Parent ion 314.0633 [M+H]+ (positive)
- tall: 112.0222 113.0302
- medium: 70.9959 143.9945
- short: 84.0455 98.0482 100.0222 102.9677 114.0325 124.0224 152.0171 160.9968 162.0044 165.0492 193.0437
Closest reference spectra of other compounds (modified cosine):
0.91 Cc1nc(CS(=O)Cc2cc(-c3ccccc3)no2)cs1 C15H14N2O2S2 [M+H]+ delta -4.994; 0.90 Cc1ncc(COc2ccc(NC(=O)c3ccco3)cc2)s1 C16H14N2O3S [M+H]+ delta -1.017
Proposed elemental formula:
C12H15N3O3S2
Major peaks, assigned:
162.0044 C5H8NOS2+, 143.9945 C5H6NS2+, 113.0302 C5H7NS+, 112.0222 C5H6NS+, 70.9959 C3H3S+
Structure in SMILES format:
Cc1cc(NC(=O)C(C)S(=O)Cc2csc(C)n2)on1
Instrument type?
Bruker timsTOF Pro 2
Which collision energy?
40 eV
CCS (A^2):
160.7
